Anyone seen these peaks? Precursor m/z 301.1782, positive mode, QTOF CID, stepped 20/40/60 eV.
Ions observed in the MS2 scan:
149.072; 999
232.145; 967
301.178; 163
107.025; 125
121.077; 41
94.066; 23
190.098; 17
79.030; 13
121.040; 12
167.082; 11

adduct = [M+H]+
formula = C15H20N6O
smiles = O=C(c1cn2c(n1)CCCC2)N1CCCC1Cn1ccnn1
name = 1-{[(2S)-1-{5H,6H,7H,8H-imidazo[1,2-a]pyridine-2-carbonyl}pyrrolidin-2-yl]methyl}-1H-1,2,3-triazole
